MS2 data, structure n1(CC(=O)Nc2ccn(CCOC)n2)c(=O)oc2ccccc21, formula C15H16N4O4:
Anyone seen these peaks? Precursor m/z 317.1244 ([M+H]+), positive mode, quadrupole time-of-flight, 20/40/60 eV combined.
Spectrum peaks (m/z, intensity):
77.0396=67.3 (C6H5+);
104.0501=9.3 (C7H6N+);
110.0721=4.9 (C5H8N3+);
142.0985=16.8 (C6H12N3O+);
148.0401=100.0 (C8H6NO2+);
154.0984=19.2 (C7H12N3O+);
299.1147=8.0 (C15H15N4O3+);
317.1254=87.1 (C15H17N4O4+)
Collision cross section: 172.9
